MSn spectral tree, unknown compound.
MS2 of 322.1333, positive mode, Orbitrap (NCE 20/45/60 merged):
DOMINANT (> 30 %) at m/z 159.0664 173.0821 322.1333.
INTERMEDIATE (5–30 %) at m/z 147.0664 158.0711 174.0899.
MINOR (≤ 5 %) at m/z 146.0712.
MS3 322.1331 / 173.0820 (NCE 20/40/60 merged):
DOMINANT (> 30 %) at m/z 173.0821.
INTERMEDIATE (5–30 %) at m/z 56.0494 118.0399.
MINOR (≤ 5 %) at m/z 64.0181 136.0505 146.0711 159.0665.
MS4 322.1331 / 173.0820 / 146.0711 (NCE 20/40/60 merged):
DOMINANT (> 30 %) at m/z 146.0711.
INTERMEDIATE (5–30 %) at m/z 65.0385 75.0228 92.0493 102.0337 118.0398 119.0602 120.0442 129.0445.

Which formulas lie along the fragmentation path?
C14H20N5O2S+, minus C5H11NO2S gives C9H9N4+, minus CHN gives C8H8N3+
Adduct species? [M+H]+
Which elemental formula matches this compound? C14H19N5O2S
What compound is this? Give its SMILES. CN(CC1CN(c2ncnc3[nH]ccc23)C1)S(=O)(=O)C1CC1
Which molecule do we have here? N-methyl-N-[(1-{7H-pyrrolo[2,3-d]pyrimidin-4-yl}azetidin-3-yl)methyl]cyclopropanesulfonamide
